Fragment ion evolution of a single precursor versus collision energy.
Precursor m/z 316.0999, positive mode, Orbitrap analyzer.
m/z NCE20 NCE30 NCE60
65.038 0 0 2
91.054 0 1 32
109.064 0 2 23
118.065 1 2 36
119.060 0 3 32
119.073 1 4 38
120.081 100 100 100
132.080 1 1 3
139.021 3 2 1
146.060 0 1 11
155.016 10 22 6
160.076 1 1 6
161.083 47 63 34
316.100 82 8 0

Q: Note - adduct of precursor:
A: [M+H]+
Q: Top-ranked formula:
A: C17H17NO3S
Q: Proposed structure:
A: Cc1ccc(S(=O)(=O)CC(=O)N2CCc3ccccc32)cc1
